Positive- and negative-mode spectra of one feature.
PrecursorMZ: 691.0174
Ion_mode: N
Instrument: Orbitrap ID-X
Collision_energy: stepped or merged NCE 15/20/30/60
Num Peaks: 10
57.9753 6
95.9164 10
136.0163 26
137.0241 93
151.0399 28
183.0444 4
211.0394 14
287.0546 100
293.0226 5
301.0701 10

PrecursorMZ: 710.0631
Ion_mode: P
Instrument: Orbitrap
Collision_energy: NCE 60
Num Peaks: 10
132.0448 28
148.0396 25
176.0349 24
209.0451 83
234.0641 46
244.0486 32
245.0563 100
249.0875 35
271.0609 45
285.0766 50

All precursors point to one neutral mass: 692.0247 from 691.0174 as [M-H]-, 692.0293 from 710.0631 as [M+NH4]+.
{"formula": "C28H24N2O11S4", "fragments": "from the [M+NH4]+ precursor, 249.0875 C12H13N2O4+, 245.0563 C12H9N2O4+", "class": "Diphenylethers", "smiles": "COc1ccc(C(=O)OC2C=COC=C3C2N2C(=O)C4(OC)SSSSC2(C(=O)N4C)C3O)cc1Oc1cc(C=O)ccc1O"}
